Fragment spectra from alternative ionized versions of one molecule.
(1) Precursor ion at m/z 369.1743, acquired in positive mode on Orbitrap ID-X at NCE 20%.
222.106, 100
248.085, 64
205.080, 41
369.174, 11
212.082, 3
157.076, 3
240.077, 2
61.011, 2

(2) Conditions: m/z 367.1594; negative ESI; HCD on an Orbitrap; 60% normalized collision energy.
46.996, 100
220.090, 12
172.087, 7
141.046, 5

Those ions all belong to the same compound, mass 368.1670 from 369.1743 as [M+H]+, 368.1667 from 367.1594 as [M-H]-.
Elemental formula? C20H24N4OS. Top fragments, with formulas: from the [M+H]+ precursor, 248.085 C12H14N3OS+, 222.106 C11H16N3S+, 205.080 C11H13N2S+. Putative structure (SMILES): CSCCC(NC(=O)NCCc1ccccc1)c1nc2ccccc2[nH]1.
